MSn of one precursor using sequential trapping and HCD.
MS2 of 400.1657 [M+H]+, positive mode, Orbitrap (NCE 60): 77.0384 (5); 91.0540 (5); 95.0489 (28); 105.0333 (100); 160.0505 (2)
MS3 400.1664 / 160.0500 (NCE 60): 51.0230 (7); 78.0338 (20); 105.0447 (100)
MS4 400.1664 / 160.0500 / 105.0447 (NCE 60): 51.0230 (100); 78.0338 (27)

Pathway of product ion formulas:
C24H22N3O3+, minus C16H16O2 gives C8H6N3O+, minus C2HNO gives C6H5N2+
Formula: C24H21N3O3
Smiles: O=C(O)c1ccc2c(c1)nc(NC(=O)c1ccccc1)n2CCCc1ccccc1
